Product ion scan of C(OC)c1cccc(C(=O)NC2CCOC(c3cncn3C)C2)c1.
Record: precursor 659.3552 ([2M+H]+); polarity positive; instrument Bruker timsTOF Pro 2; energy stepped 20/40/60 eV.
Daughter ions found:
above 30% of base peak: [330.182]
5-30%: [165.102 109.076]
below 5%: [149.060 135.092]
CCS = 250.8
